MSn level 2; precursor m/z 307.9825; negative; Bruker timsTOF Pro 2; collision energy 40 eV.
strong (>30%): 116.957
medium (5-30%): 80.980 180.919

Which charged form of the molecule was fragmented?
[M-H]-
Mass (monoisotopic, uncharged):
308.9896
So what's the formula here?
C10H12ClNO4S2
Major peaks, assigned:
180.919 C4H2ClO2S2-, 116.957 C4H2ClS-, 80.980 C4HS-
Any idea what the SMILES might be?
Clc1ccc(S(=O)(=O)N2CCC(C)C2C(=O)O)s1
